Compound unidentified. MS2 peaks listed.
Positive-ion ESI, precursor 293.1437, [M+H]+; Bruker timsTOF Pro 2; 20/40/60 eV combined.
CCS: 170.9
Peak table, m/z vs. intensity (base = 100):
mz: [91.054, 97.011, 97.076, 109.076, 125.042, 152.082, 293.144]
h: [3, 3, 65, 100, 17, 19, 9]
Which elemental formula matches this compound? C14H20N4OS. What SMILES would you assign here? Cc1cc(CNC(=O)NCc2cnn(C)c2C)c(C)s1.
